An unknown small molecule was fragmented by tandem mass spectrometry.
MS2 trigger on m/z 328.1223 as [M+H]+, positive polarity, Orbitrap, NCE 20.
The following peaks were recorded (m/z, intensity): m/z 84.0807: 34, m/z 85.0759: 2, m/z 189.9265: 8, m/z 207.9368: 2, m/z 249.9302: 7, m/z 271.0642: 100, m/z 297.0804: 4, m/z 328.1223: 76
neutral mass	327.1138
formula	C18H18ClN3O
rdbe	11
smiles	CN1CCN(C2=Nc3ccccc3Oc3ccc(Cl)cc32)CC1
name	loxapine
